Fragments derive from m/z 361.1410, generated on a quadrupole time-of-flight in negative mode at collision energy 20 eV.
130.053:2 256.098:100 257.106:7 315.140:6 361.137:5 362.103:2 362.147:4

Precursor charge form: [M+HCOO]-
Formula: C17H20N2O4
Fragment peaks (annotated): 256.098 C15H14NO3-
Does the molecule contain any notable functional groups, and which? amide, alcohol, benzene ring, piperidine, furan
SMILES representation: Cc1c(C(=O)N2CCCC(O)(CC(N)=O)C2)oc2ccccc12
Assigned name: 2-[3-hydroxy-1-(3-methyl-1-benzofuran-2-carbonyl)piperidin-3-yl]acetamide
